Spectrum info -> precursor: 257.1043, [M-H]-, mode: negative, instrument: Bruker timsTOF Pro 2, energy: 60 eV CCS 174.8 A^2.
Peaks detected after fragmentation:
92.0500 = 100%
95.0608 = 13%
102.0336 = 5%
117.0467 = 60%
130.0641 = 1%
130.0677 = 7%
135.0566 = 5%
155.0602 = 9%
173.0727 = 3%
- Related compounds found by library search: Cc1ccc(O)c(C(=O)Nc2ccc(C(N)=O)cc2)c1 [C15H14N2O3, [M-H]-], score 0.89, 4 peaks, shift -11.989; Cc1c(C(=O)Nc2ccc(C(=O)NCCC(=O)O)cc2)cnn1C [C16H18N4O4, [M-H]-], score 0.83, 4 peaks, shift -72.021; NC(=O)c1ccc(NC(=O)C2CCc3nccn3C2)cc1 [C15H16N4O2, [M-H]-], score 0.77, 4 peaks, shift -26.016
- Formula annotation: C13H14N4O2
- Precursor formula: C13H13N4O2-
- MS2 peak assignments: 135.0566 C7H7N2O-, 117.0467 C7H5N2-, 95.0608 C5H7N2-, 92.0500 C6H6N-
- Give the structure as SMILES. Cc1[nH]nc(C(=O)Nc2ccc(C(N)=O)cc2)c1C
